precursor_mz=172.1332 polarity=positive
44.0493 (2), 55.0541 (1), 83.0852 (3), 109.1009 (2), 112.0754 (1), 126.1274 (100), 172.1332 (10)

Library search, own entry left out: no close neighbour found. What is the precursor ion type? [M+H]+. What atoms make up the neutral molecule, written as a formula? C9H17NO2. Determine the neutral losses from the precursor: CH2O2 (formic acid (or H2O + CO)) to 126.1274. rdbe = 2. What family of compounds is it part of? Carboxylic acids and derivatives. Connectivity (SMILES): NC(CC1CCCCC1)C(=O)O. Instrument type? Orbitrap ID-X. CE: NCE 20.
